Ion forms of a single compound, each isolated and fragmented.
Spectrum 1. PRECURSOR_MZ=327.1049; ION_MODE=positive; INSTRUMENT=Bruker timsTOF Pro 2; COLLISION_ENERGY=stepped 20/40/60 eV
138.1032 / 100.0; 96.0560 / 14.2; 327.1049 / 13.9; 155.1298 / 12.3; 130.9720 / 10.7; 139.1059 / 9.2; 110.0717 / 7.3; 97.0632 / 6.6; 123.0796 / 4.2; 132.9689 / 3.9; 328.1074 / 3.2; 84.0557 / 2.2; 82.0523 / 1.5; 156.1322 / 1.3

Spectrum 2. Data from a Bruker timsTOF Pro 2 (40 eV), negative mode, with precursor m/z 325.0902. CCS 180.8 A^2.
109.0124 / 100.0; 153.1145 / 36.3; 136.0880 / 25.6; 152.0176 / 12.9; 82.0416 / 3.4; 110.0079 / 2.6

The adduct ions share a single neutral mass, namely 326.0976 from 327.1049 as [M+H]+, 326.0975 from 325.0902 as [M-H]-.
Question: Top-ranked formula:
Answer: C14H19ClN4OS
Question: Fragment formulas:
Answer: from the [M+H]+ precursor, 155.1298 C7H15N4+, 138.1032 C7H12N3+, 130.9720 C5H4ClS+, 96.0560 C4H6N3+
Question: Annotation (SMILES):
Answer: Cc1nnc(C(NC(=O)CCc2ccc(Cl)s2)C(C)C)[nH]1
